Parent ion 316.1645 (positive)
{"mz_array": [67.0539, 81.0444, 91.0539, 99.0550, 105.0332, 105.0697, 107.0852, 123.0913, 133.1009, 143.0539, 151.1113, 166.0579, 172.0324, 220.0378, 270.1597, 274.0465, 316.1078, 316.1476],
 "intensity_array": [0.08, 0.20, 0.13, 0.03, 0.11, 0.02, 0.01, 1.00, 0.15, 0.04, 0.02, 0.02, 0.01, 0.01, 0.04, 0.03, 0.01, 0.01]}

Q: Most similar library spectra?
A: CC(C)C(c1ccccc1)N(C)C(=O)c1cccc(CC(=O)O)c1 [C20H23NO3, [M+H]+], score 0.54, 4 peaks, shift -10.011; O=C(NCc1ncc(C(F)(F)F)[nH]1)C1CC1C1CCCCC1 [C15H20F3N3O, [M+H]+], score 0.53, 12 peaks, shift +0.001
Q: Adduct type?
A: [M+H]+
Q: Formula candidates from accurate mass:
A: C12H21F4N3O2 (+0.7 ppm), C17H24ClF2N (+2.2 ppm), C17H21N3O3 (-3.4 ppm), C8H23FN7O3P (-3.7 ppm); 16 CHNOPSFCl formulas within 5 ppm
Q: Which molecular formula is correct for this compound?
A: C17H21N3O3
Q: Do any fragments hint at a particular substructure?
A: 91.0539 = benzyl/tropylium
Q: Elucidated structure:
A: CC(C)n1ccc(CN2CCOc3ccccc3C2C(=O)O)n1
Q: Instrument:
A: Orbitrap ID-X
Q: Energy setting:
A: NCE 30
